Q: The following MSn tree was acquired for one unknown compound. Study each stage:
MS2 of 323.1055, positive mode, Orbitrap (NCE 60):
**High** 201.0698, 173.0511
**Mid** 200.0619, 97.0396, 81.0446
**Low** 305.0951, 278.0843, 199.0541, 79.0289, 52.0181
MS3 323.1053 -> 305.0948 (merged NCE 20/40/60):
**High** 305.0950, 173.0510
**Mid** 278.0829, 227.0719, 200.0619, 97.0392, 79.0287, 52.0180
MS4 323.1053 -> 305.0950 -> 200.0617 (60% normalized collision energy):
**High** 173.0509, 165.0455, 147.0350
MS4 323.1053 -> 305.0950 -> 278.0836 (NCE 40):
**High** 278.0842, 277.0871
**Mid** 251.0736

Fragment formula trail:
C16H12FN6O+ -(H2O)-> C16H10FN6+ -(C5H3N3)-> C11H7FN3+
C16H12FN6O+ -(H2O)-> C16H10FN6+ -(CHN)-> C15H9FN5+
ADDUCT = [M+H]+
FORMULA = C16H11FN6O
SMILES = O=C(NNc1nc2cc(F)ccc2n2cccc12)c1cnccn1
